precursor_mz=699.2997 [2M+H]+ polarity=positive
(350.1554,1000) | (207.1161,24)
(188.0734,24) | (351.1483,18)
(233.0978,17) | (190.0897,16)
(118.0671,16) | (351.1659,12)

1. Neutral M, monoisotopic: 349.1460
2. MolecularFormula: C17H23N3O3S
3. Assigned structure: c1cccc2[nH]c(C(=O)NC3CCN(CCS(C)(=O)=O)CC3)cc12
4. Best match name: N-[1-(2-methanesulfonylethyl)piperidin-4-yl]-1H-indole-2-carboxamide
5. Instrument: Bruker timsTOF Pro 2
6. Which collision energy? 40 eV
7. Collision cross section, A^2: 261.4
